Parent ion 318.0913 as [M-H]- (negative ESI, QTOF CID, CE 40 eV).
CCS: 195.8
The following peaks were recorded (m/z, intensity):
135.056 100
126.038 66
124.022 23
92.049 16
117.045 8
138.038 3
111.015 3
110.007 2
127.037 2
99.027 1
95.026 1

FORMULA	C15H17N3O3S
GROUPS	carboxylic acid; amide; pyridine; thiazole
SMILES	CCc1cnc(CCNC(=O)c2ccc(C(=O)O)c(C)n2)s1
